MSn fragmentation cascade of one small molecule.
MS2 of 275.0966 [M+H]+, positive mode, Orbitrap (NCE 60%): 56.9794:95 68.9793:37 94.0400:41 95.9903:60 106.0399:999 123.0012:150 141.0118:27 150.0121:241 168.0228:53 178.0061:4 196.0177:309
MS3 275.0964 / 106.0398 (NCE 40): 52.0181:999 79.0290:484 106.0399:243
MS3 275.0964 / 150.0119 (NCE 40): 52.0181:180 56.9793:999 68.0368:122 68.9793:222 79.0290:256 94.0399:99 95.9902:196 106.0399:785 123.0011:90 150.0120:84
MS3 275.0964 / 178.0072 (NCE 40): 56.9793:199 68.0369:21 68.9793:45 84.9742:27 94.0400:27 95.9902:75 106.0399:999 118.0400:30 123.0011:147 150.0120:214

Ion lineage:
C13H15N4OS+, minus C7H11NO gives C6H4N3S+
C13H15N4OS+, minus C6H11N gives C7H4N3OS+
1. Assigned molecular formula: C13H14N4OS
2. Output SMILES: C=CCN(C(=O)c1csc(-c2cnc[nH]2)n1)C1CC1
